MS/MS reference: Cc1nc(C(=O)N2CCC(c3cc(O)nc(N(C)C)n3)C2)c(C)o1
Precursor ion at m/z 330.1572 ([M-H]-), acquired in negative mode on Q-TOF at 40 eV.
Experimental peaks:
```text
(164.0854, 0.114)
(178.1215, 0.033)
(205.1086, 0.067) [C10H13N4O-]
(207.1252, 1.000) [C10H15N4O-]
(275.1554, 0.041)
(330.1590, 0.028) [C16H20N5O3-]
```
CCS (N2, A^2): 189.1
